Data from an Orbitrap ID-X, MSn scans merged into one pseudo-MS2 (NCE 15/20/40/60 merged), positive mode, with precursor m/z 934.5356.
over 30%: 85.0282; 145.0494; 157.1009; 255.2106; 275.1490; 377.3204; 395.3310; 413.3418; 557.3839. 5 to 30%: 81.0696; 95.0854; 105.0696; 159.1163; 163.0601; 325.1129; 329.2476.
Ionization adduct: [M+NH4]+
Formula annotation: C46H76O18
PRECURSOR_FORMULA: C46H80NO18+
Report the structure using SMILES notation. CC(C)=C(C)CC(OC1OC(CO)C(O)C(O)C1O)C(C)C1CCC2C3CC=C4CC(OC5OC(COC6OC(CO)C(O)C(O)C6O)C(O)C(O)C5O)CC(O)C4(C)C3CCC12C
Name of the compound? challenge-130
